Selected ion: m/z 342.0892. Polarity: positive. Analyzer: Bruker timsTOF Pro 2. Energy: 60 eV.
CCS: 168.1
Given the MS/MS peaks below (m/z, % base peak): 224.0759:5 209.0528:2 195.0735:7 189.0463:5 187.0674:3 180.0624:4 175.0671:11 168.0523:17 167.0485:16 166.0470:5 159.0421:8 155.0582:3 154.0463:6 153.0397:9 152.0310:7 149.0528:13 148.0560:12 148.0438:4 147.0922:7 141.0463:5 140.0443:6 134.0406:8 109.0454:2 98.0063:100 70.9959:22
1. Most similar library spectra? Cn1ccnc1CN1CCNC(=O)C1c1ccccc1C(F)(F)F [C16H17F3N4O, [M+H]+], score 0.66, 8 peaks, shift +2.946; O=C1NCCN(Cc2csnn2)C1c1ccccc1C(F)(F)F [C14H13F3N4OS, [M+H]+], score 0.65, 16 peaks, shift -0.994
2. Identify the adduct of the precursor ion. [M+H]+
3. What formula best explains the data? C15H14F3N3OS
4. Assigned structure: FC(F)(F)c1ccccc1C1C(=O)NCCN1Cc1cscn1
5. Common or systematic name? 4-[(1,3-thiazol-4-yl)methyl]-3-[2-(trifluoromethyl)phenyl]piperazin-2-one
